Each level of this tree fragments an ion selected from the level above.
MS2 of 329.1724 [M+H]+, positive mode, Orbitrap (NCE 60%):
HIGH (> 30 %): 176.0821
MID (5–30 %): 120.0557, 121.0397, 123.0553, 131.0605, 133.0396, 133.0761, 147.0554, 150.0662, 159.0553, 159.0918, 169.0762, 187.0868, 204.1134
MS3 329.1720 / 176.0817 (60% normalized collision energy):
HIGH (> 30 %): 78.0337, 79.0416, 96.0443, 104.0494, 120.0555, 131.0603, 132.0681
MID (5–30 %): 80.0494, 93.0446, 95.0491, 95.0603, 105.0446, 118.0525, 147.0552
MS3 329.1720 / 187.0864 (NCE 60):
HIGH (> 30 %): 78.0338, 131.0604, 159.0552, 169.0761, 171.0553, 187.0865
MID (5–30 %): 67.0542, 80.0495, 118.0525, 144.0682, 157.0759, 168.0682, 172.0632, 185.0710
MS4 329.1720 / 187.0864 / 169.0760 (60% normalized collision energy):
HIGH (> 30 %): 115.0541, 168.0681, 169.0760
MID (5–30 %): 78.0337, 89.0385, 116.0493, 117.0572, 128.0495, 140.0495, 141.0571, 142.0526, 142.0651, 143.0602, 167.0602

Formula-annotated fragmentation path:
C16H21N6O2+, minus C7H11N3O gives C9H10N3O+
C16H21N6O2+, minus C5H10N4O gives C11H11N2O+, minus H2O gives C11H9N2+
Question: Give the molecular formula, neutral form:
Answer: C16H20N6O2
Question: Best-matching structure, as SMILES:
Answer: CNC(=O)c1ccn(C2CCCN(c3ccncc3C(N)=O)C2)n1
